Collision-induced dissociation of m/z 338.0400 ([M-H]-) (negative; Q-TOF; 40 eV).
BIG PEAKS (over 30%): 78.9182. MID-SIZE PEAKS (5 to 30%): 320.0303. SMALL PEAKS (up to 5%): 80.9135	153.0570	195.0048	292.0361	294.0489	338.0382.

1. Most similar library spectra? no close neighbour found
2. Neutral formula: C15H18BrNO3
3. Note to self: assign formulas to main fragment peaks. 320.0303 C15H15BrNO2-, 294.0489 C14H17BrNO-, 78.9182 Br-
4. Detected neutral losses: H2O (water) to 320.0303; CO2 (carbon dioxide) to 294.0489
5. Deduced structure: O=C(O)C1CCCC(C(=O)NCc2cccc(Br)c2)C1
